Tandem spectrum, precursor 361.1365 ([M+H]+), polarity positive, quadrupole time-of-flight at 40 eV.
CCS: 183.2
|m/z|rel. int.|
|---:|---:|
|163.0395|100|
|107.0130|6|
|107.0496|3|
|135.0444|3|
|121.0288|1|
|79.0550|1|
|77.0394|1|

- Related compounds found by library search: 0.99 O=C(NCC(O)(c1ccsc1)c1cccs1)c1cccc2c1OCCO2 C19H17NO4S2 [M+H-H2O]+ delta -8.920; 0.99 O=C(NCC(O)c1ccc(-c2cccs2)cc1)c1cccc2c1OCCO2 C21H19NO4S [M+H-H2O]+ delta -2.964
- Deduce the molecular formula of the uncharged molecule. C19H18F2N2O3
- Substructures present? amide; aniline nitrogen; benzene ring; piperazine; aryl fluoride
- 2D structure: O=C(c1cccc2c1OCCO2)N1CCN(c2cc(F)ccc2F)CC1
